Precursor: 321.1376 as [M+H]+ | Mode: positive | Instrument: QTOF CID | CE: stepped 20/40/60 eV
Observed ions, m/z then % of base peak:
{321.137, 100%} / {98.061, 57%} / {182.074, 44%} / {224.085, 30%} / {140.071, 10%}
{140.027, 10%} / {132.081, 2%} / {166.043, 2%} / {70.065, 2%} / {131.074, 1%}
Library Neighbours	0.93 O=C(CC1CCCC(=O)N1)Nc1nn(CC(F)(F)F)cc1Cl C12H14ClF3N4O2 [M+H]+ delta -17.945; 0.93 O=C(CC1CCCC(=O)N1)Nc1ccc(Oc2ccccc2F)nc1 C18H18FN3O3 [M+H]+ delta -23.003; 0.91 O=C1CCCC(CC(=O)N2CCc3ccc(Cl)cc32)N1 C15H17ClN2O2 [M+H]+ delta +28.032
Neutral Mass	320.1292
Candidate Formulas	C14H22ClFN2O3 (+0.1 ppm), C17H21ClN2O2 (+3.6 ppm), C12H18F6N2O (-6.3 ppm), C12H19ClF2N6 (-7.7 ppm), C9H22F2N4O4S (-8.3 ppm); 49 CHNOPSFCl formulas within 10 ppm
Formula	C17H21ClN2O2
Fragments	224.085 C12H15ClNO+, 182.074 C10H13ClN+, 140.071 C7H10NO2+, 140.027 C7H7ClN+, 98.061 C5H8NO+
Smiles	CC1(C)CN(C(=O)CC2CCCC(=O)N2)c2cccc(Cl)c21
